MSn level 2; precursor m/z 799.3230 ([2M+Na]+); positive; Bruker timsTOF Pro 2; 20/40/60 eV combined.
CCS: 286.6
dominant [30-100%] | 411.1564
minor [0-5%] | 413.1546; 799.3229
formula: C20H25ClN4O2
precursor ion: C40H50Cl2N8NaO4+
